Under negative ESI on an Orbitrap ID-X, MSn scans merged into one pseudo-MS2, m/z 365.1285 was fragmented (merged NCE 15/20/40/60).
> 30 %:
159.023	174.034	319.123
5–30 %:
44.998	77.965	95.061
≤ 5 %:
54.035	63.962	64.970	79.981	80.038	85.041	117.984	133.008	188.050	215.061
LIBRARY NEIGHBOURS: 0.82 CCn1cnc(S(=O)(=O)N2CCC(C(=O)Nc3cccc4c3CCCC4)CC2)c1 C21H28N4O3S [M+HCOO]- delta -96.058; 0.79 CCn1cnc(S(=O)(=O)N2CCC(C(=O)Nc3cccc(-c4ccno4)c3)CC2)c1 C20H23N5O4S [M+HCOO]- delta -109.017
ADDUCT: [M+HCOO]-
NEUTRAL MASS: 320.1307
CANDIDATE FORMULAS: C13H22FN2O4P (+0.5 ppm), C12H24ClF3N2S (+0.7 ppm), C15H20N4O2S (-1.2 ppm), C17H21ClN2O2 (+3.6 ppm), C10H23F3N4S2 (-4.1 ppm); 24 CHNOPSFCl formulas within 5 ppm
FORMULA: C15H20N4O2S
SMILES: Cc1nn(C)cc1S(=O)(=O)NCC1Cc2ccccc2CN1
